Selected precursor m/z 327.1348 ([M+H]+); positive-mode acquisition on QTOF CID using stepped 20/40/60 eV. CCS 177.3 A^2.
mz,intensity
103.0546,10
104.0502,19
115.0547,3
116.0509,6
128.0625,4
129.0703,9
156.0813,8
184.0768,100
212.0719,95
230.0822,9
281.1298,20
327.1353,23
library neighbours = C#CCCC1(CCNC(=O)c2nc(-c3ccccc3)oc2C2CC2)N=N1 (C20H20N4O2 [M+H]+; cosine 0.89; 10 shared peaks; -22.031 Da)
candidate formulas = C12H24Cl2N4O2 (-0.3 ppm), C18H18N2O4 (+2.7 ppm), C10H22N4O6S (+4.7 ppm), C8H17ClF2N10 (-5.8 ppm); 55 CHNOPSFCl formulas within 10 ppm
formula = C18H18N2O4
precursor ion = C18H19N2O4+
fragments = 281.1298 C17H17N2O2+, 212.0719 C13H10NO2+, 184.0768 C12H10NO+, 156.0813 C11H10N+, 116.0509 C8H6N+
smiles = C1CCN(C(=O)c2nc(-c3ccccc3)oc2C2CC2)C1C(=O)O
